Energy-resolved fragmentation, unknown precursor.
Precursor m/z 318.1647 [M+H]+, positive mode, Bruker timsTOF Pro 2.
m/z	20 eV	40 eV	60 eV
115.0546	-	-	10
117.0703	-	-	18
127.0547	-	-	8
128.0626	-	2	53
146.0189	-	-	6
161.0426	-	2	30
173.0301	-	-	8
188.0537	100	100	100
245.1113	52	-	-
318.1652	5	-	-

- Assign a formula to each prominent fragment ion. 245.1113 C14H17N2S+, 188.0537 C11H10NS+, 128.0626 C10H8+
- Top-ranked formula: C17H23N3OS
- Which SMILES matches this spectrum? c1(CNC(C)(C)C(=O)N(C)C)ccc(-c2scnc2C)cc1
- Exam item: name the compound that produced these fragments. N,N,2-trimethyl-2-({[4-(4-methyl-1,3-thiazol-5-yl)phenyl]methyl}amino)propanamide
